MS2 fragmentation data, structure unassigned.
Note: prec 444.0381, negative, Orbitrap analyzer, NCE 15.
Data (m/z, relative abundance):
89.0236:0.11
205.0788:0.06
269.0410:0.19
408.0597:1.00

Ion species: [M+Cl]-. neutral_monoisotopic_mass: 409.0685. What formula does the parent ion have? C18H20Cl2N3O2S2-. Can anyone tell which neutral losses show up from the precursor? ClH (hydrogen chloride) to 408.0597. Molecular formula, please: C18H20ClN3O2S2. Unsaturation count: 10. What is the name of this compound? N-[(4-CHLOROPHENYL)METHYL]-4-(3,4-DIMETHYL-1H-PYRAZOL-5-YL)-2,5-DIMETHYLTHIOPHENE-3-SULFONAMIDE. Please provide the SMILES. Cc1[nH]nc(-c2c(C)sc(C)c2S(=O)(=O)NCc2ccc(Cl)cc2)c1C.
